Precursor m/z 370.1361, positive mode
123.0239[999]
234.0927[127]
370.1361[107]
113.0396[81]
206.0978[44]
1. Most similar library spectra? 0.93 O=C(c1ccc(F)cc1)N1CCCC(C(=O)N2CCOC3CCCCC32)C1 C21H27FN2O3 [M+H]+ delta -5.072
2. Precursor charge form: [M+H]+
3. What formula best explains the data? C20H17F2N3O2
4. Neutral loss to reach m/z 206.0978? C8H5FN2O
5. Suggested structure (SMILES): O=C(c1ccc(F)cc1)N1CCCC(c2nc(-c3ccc(F)cc3)no2)C1
6. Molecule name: (R)-ADX-47273
7. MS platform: Orbitrap ID-X
8. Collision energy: merged NCE 20/30/60
